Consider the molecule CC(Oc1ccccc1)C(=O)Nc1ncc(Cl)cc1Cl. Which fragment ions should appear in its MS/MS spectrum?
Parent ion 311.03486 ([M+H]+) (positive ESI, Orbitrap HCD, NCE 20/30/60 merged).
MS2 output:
**Intermediate [5-30%]** 93.06949 [C7H9+],162.98213 [C5H5Cl2N2+],218.00079
**Dominant [>30%]** 121.06456 [C8H9O+],161.97421 [C8HClNO+],188.99776 [C7H7Cl2N2+],216.99294 [C8H7Cl2N2O+],311.03485 [C14H13Cl2N2O2+]
